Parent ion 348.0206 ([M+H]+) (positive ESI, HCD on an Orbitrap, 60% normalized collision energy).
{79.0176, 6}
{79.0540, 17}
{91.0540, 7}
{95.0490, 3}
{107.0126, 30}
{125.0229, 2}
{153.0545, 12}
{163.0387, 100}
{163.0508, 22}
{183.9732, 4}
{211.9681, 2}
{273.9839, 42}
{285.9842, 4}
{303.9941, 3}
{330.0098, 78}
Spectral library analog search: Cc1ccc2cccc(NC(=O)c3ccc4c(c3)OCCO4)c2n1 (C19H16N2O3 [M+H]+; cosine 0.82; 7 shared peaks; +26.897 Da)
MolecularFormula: C15H10ClN3O3S
Calculated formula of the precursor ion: C15H11ClN3O3S+
Give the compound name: N-(5-chloro-2,1,3-benzothiadiazol-4-yl)-2,3-dihydro-1,4-benzodioxine-6-carboxamide
What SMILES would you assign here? O=C(Nc1c(Cl)ccc2nsnc12)c1ccc2c(c1)OCCO2
